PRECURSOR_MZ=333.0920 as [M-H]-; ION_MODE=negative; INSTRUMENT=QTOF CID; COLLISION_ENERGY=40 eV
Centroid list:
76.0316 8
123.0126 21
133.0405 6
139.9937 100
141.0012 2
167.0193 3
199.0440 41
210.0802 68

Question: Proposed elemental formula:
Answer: C16H18N2O4S
Question: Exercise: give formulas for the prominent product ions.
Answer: 199.0440 C9H11O3S-, 139.9937 C6H4O2S-, 133.0405 C7H5N2O-, 123.0126 C3H7O3S-, 76.0316 C6H4-
Question: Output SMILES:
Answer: N(C(=O)c1ccc(S(=O)(=O)CCOC)cc1)c1cccc(C)n1
